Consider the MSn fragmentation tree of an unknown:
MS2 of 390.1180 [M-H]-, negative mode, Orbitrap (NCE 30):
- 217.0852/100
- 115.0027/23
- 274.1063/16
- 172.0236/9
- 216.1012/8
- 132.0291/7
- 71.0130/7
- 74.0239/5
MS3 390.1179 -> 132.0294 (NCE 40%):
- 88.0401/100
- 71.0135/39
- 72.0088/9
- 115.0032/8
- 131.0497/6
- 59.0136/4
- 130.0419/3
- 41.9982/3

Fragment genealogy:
C19H20NO8- -(C15H14O4)-> C4H6NO4-
1. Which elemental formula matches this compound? C19H21NO8
2. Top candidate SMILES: CCCc1cc(=O)oc2c(C)c(OCC(=O)NC(CC(=O)O)C(=O)O)ccc12
3. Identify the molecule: EiM07-16913
